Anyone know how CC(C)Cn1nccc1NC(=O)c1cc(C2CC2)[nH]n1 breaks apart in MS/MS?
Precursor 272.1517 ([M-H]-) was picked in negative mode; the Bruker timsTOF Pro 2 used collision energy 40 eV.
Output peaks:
FAINT (≤ 5 %): 138.103 [C7H12N3-]; 108.021 [C4H2N3O-]; 66.035 [C4H4N-]; 228.088 [C11H10N5O-]; 106.054 [C6H6N2-]
MODERATE (5–30 %): 272.152 [C14H18N5O-]; 82.042 [C3H4N3-]; 162.103; 65.015 [C3HN2-]
INTENSE (> 30 %): 107.062 [C6H7N2-]
